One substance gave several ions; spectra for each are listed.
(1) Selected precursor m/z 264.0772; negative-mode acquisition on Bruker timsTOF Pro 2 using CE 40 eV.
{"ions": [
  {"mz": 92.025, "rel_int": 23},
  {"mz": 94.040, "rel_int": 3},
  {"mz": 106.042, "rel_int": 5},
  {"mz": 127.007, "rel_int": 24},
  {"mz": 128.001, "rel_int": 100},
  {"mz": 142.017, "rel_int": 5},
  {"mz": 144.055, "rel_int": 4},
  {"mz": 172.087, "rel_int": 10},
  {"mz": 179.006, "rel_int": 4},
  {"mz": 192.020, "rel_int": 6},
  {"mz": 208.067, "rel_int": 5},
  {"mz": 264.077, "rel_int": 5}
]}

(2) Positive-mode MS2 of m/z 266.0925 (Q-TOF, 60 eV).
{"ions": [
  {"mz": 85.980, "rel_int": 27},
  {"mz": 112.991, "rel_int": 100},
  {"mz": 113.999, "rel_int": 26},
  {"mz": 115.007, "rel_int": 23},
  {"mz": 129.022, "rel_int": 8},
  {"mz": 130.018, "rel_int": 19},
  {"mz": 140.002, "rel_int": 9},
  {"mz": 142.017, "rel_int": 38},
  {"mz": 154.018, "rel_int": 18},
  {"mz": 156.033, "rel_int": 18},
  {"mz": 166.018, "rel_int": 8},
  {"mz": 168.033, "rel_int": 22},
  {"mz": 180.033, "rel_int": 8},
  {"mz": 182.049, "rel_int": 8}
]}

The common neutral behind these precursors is 265.0845 from 264.0772 as [M-H]-, 265.0852 from 266.0925 as [M+H]+.
{"formula": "C10H12ClN7", "fragments": "from the [M-H]- precursor, 142.017 C5H5ClN3-, 128.001 C4H3ClN3-, 127.007 C5H4ClN2-, 106.042 C5H4N3-, 92.025 C4H2N3-", "smiles": "c1nc(N2CCCC(c3nnn[nH]3)C2)ncc1Cl", "name": "5-chloro-2-[3-(1H-1,2,3,4-tetrazol-5-yl)piperidin-1-yl]pyrimidine"}
